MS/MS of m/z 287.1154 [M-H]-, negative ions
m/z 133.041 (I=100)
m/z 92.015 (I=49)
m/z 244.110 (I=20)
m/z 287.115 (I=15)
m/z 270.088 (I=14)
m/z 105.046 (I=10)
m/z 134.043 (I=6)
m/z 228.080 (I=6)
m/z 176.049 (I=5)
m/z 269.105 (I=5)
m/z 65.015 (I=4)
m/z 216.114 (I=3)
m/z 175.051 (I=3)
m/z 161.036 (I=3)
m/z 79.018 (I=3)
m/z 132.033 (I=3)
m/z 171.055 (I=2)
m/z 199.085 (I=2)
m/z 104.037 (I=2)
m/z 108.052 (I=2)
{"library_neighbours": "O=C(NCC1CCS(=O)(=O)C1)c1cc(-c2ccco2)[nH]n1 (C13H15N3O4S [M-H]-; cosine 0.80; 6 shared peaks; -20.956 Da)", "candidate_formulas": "C7H22ClN6O2P (-1.3 ppm), C13H24Cl2F2 (+1.3 ppm), C14H16N4O3 (+1.5 ppm), C8H22Cl2N6O (-1.9 ppm), C10H22ClFN2O4 (-8.8 ppm); 29 CHNOPSFCl formulas within 10 ppm", "formula": "C14H16N4O3", "fragments": "270.088 C14H12N3O3-; 269.105 C14H13N4O2-; 244.110 C13H14N3O2-; 216.114 C12H14N3O-; 175.051 C9H7N2O2-; 133.041 C7H5N2O-; 105.046 C6H5N2-; 65.015 C3HN2-", "smiles": "NC(=O)C1CCN(C(=O)c2cc(-c3ccco3)[nH]n2)CC1", "instrument": "Bruker timsTOF Pro 2", "collision_energy": "40 eV", "ccs": "169.4"}
